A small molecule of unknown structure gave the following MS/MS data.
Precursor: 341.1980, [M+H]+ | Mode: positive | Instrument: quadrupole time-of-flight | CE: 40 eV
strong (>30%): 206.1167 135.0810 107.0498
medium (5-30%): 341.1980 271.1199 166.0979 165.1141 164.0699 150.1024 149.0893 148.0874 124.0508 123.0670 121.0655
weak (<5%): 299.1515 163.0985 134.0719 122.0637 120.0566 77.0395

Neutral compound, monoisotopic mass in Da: 340.1899. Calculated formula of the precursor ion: C19H25N4O2+. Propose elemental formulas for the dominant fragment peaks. 299.1515 C16H19N4O2+; 271.1199 C14H15N4O2+; 165.1141 C8H13N4+; 135.0810 C9H11O+; 123.0670 C5H7N4+; 121.0655 C8H9O+; 107.0498 C7H7O+; 77.0395 C6H5+. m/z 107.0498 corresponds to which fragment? C7H7O+. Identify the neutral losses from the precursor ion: C3H6 (propene) to 299.1515. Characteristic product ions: 107.0498 = hydroxybenzyl, 77.0395 = phenyl. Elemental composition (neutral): C19H24N4O2. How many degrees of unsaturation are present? 10. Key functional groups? benzene ring; pyrazole. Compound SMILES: CCOc1ccc(CCc2nc(-c3cn(C)nc3C(C)C)no2)cc1.
